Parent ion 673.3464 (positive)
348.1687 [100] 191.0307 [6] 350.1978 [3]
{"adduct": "[2M+Na]+", "neutral_mass": "325.1790", "formula": "C19H23N3O2", "precursor_ion": "C38H46N6NaO4+", "rdbe": "10", "instrument": "Bruker timsTOF Pro 2", "collision_energy": "60 eV", "ccs": "250.5"}
